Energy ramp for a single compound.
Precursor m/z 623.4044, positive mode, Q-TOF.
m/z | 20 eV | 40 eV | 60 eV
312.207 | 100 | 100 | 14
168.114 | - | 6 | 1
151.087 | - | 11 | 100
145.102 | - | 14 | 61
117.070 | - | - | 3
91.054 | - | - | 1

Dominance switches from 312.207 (C19H26N3O+) to 151.087 (C8H11N2O+) across the collision energy range.
adduct	[2M+H]+
formula	C19H25N3O
smiles	CC(C)c1cc(C(=O)NCC2CCCc3ccccc32)nn1C
